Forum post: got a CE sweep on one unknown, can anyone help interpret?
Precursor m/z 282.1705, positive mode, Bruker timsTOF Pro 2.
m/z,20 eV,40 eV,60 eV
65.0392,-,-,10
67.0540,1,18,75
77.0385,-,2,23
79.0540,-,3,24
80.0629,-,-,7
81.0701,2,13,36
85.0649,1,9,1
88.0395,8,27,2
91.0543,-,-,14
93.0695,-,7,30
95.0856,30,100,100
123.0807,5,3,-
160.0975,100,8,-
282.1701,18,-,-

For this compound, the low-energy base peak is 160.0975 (C7H14NO3+) and the high-energy base peak is 95.0856 (C7H11+).
Question: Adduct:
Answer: [M+H]+
Question: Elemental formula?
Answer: C15H23NO4
Question: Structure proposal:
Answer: OC(=O)CN(C(=O)CC1=CCCCC1)C1CCOCC1
